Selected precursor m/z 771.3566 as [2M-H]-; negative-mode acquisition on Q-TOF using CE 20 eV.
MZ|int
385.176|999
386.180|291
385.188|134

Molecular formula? C19H25F3N2O3.
